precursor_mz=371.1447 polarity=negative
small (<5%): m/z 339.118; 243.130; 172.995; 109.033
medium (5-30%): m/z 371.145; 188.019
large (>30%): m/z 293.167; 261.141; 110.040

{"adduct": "[M-H]-", "candidate_formulas": "C17H25FN2O4S (+0.2 ppm), C12H20F4N6O3 (-3.6 ppm), C13H25FN2O9 (-6.5 ppm), C22H25ClO3 (+7.4 ppm), C18H23F3N2OS (+9.8 ppm); 92 CHNOPSFCl formulas within 10 ppm", "formula": "C17H25FN2O4S", "groups": "amide; methoxy; aniline nitrogen; sulfonamide; benzene ring; aryl fluoride", "smiles": "O=S(C)(=O)Nc1ccc(F)cc1C(=O)NCC1(OC)CCC(C)CC1", "instrument": "Bruker timsTOF Pro 2", "collision_energy": "40 eV", "ccs": "184.4"}
